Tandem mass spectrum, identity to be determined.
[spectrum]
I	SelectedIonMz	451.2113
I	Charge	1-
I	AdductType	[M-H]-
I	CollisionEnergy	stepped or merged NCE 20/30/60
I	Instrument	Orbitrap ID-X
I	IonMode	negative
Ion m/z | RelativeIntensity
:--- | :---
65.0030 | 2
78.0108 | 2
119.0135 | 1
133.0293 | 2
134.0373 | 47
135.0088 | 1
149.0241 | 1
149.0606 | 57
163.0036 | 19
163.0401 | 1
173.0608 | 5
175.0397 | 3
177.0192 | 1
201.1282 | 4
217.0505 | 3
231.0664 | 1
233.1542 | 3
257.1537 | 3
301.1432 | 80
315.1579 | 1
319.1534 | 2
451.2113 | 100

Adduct [M-H]- -> M = 451.2113 + 1.0073 = 452.2186 Da
78 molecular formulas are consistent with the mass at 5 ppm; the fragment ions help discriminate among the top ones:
C20H29FN6O5 +0.5 ppm, 100%
C21H33N4O5P -0.6 ppm, 100%
C22H33ClN4O4 -1.0 ppm, 100%
C27H32O6 -2.9 ppm, 100%
Rather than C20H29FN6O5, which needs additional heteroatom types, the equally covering C27H32O6 is selected (-2.9 ppm, RDBE 12).
Can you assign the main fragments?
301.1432 C18H21O4-, loss of C9H10O2
257.1537 C17H21O2-, loss of C10H10O4
201.1282 C14H17O-, loss of C13H14O5
173.0608 C11H9O2-, loss of C16H22O4
163.0036 C8H3O4-, loss of C19H28O2
149.0606 C9H9O2-, loss of C18H22O4
134.0373 C8H6O2-, loss of C19H25O4
Substructures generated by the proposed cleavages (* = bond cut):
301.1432 *Oc1c(CC(CC=C(C)C)C(=C)C)c(O)cc(OC)c1C(*)=O
257.1537 *c1c(OC)cc(O)c(CC(CC=C(C)C)C(=C)C)c1*
149.0606 *CC(*)c1ccc(O)cc1OC
134.0373 *C(*)c1ccc(O)cc1OC
From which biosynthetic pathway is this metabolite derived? Shikimates and Phenylpropanoids > Flavonoids
Compound: (2S)-2'-methoxykurarinone. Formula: C27H32O6. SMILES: C=C(C)C(CC=C(C)C)Cc1c(O)cc(OC)c2c1OC(c1ccc(O)cc1OC)CC2=O.
